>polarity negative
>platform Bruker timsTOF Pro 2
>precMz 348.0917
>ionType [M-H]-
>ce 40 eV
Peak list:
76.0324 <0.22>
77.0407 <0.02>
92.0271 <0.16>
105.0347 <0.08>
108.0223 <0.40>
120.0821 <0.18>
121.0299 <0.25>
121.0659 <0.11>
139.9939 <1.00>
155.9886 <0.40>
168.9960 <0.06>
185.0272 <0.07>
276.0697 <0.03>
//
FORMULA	C17H19NO5S
SMILES	CCOc1ccc(S(=O)(=O)N(C)c2ccc(C)cc2)cc1C(=O)O
